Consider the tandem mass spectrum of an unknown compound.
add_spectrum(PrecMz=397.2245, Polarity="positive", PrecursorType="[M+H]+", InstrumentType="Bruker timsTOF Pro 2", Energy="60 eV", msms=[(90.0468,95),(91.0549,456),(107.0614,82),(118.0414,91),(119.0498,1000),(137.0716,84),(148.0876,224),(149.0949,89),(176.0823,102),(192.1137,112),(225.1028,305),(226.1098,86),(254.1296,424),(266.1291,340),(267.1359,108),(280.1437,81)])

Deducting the [M+H]+ adduct from the precursor gives 397.2245 - 1.0073 = 396.2172 Da.
10 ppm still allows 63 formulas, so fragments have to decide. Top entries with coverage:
C20H33N2O4P -1.4 ppm, 77%
C22H28N4O3 +2.7 ppm, 98%
C16H29N8O2P +5.3 ppm, 95%
C19H32N4O3S -5.8 ppm, 74%
With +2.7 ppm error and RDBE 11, C22H28N4O3 fits the fragments better than the alternatives.
Fragments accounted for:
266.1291 C16H16N3O+, loss of C6H13NO2
254.1296 C15H16N3O+, loss of C7H13NO2
225.1028 C14H13N2O+, loss of C8H16N2O2
119.0498 C8H7O+, loss of C14H22N4O2
91.0549 C7H7+, loss of C15H22N4O3; benzyl/tropylium
Parts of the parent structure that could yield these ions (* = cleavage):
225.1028 *Cc1cccc(C(=O)Nc2ccc(*)nc2C)c1
119.0498 *Cc1cccc(C(*)=O)c1
91.0549 *Cc1cccc(*)c1
Identified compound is N-[2-methyl-6-(morpholin-4-yl)pyridin-3-yl]-3-[(morpholin-4-yl)methyl]benzamide; C22H28N4O3; Cc1nc(N2CCOCC2)ccc1NC(=O)c1cccc(CN2CCOCC2)c1
Exact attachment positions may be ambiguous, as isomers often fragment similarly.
